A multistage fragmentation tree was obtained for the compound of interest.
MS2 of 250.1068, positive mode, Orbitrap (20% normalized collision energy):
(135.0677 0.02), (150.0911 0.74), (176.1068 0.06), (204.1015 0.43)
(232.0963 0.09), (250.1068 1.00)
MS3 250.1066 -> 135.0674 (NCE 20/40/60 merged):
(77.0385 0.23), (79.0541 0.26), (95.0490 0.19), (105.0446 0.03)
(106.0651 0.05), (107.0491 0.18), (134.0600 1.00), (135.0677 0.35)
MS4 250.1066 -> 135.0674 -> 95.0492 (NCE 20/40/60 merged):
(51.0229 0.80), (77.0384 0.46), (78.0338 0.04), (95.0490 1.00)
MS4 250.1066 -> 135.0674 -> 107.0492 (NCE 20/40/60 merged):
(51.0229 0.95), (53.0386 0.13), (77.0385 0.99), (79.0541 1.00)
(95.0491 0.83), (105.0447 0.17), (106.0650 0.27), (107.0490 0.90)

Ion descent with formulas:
C13H16NO4+ -(C5H7O3)-> C8H9NO+ -(C2H2N)-> C6H7O+
C13H16NO4+ -(C5H7O3)-> C8H9NO+ -(CH2N)-> C7H7O+
Which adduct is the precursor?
[M+H]+
Which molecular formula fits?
C13H15NO4
Name:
1-(2-methoxy-5-methylphenyl)-5-oxopyrrolidine-3-carboxylic acid
Predicted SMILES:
COc1ccc(C)cc1N1CC(C(=O)O)CC1=O
